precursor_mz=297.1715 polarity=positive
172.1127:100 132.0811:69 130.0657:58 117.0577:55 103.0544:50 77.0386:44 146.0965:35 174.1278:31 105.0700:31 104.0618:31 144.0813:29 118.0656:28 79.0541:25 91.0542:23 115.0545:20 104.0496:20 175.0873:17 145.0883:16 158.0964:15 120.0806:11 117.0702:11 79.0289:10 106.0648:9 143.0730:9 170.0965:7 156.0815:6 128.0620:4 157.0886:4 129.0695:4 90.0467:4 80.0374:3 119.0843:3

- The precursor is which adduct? [M+H]+
- Based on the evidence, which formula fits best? C17H20N4O
- Top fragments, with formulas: 172.1127 C12H14N+, 132.0811 C9H10N+, 130.0657 C9H8N+, 117.0577 C8H7N+, 103.0544 C8H7+
- In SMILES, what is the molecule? CC(NC(=O)c1cnccn1)c1cccc(N2CCCC2)c1
- MS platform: Bruker timsTOF Pro 2
- Which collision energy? 60 eV
- Collision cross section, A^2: 178.0
